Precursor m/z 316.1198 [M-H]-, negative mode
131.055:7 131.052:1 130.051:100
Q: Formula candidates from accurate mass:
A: C11H25Cl2N3O3 (-0.7 ppm), C18H15N5O (-1.8 ppm), C17H19NO5 (+2.4 ppm), C8H24N5O4PS (-5.0 ppm); 41 CHNOPSFCl formulas within 10 ppm
Q: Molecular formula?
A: C17H19NO5
Q: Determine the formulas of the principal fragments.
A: 130.051 C5H8NO3-
Q: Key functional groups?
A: carboxylic acid; amide; benzene ring; morpholine; furan
Q: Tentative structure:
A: Cc1cc2occ(CC(=O)N3CCOC(C(=O)O)C3)c2cc1C
Q: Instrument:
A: Bruker timsTOF Pro 2
Q: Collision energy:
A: 40 eV
Q: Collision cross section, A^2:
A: 177.5
